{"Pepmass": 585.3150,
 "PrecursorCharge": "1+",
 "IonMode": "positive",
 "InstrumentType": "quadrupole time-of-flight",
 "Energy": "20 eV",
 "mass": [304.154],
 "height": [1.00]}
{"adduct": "[2M+Na]+", "neutral_mass": "281.1627", "formula": "C15H23NO4", "precursor_ion": "C30H46N2NaO8+"}
